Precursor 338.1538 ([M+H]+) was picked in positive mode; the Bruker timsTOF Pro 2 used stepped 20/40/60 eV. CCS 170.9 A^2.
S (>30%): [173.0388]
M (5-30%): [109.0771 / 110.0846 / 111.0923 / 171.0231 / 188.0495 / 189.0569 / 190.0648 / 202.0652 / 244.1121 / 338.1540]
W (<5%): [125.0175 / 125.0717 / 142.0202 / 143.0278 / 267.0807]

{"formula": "C16H23N3O3S", "smiles": "CCC(CNS(=O)(=O)c1c(C)nn(C)c1C)Oc1ccccc1"}
